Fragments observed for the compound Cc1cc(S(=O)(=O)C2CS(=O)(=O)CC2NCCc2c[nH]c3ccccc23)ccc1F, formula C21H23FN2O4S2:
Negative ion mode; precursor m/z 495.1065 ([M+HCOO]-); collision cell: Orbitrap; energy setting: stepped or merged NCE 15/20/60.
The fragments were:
'63.962' '8.7'
'64.970' '3.7'
'78.985' '3.6'
'109.045' '27.2'
'129.057' '4.8'
'173.006' '100.0'
'185.107' '37.8'
'449.099' '15.0'
